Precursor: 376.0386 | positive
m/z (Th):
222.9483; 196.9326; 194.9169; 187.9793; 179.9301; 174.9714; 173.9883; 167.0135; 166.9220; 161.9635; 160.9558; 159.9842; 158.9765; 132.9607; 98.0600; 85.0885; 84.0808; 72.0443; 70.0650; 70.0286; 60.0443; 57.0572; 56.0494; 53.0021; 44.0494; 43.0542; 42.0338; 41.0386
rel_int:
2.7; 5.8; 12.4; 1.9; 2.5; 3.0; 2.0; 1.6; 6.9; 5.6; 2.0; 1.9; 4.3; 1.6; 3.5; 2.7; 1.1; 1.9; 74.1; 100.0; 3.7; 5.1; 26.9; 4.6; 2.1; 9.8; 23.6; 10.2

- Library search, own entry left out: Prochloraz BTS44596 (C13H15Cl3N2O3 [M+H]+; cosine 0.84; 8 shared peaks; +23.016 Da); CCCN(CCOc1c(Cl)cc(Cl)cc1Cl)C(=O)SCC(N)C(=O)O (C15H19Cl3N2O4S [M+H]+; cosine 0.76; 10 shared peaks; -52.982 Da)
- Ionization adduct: [M+H]+
- Molecular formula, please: C15H16Cl3N3O2
- Functional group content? benzene ring, imidazole, aryl chloride
- Which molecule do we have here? Prochloraz
- Inferred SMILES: CCCN(CCOc1c(Cl)cc(Cl)cc1Cl)C(=O)n1ccnc1
- Instrument: Orbitrap ID-X
- CE: NCE 60
